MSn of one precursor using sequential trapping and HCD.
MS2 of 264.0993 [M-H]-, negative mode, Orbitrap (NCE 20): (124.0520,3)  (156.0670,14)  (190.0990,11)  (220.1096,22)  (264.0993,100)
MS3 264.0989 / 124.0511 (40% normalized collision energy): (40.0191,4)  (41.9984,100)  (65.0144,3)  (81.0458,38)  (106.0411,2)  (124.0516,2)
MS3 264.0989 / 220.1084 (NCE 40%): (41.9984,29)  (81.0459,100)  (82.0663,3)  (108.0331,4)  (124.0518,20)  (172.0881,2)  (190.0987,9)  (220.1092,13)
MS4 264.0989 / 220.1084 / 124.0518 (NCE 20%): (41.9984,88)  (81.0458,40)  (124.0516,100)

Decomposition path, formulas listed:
C12H14N3O4-, minus C7H8O3 gives C5H6N3O-
C12H14N3O4-, minus CO2 gives C11H14N3O2-, minus C6H8O gives C5H6N3O-
- Empirical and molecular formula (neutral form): C12H15N3O4
- Name: rac-(3aR,6aR)-5-(2-methyl-1H-imidazole-4-carbonyl)-hexahydro-1H-furo[3,4-c]pyrrole-3a-carboxylic acid
- SMILES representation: C12(C(=O)O)COCC1CN(C(=O)c1c[nH]c(C)n1)C2
